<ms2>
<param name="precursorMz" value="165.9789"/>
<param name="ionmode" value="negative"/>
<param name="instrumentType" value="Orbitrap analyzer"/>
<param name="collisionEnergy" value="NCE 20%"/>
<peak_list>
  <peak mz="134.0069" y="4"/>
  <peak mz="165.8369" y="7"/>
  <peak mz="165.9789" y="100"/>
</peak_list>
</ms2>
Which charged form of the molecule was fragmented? [M-H]-
Formula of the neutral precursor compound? C7H5NS2
What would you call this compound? 2-mercaptobenzothiazole
Assigned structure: c1ccc2nc(S)sc2c1
